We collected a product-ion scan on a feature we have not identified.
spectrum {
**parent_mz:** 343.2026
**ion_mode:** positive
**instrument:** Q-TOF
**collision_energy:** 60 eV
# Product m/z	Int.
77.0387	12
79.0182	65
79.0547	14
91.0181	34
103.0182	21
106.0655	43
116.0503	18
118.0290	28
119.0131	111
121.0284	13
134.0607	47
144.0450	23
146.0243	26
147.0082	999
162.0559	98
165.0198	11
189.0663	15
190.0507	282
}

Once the [M+H]+ adduct is accounted for, M = 343.2026 - 1.0073 = 342.1953 Da.
Filtering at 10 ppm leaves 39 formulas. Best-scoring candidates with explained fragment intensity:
C12H28ClFN6O2 +2.0 ppm, 70%
C20H26N2O3 +2.9 ppm, 99%
C18H28F2N2S +3.5 ppm, 74%
m/z 119.0131 fits C7H3O2+ from C20H26N2O3 but has no sub-formula in C18H28F2N2S.
Going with C20H26N2O3 here - most fragments fit it, +2.9 ppm off, RDBE 9.
Subformula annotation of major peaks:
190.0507 C10H8NO3+, loss of C10H19N
162.0559 C9H8NO2+, loss of C11H19NO
147.0082 C8H3O3+, loss of C12H24N2
119.0131 C7H3O2+, loss of C13H24N2O
79.0182 C5H3O+, loss of C15H24N2O2
Compound: C(=C)CN(CC1CCCCC1)C(=O)c1ccc2c(c1)C(=O)NCCO2; Formula: C20H26N2O3
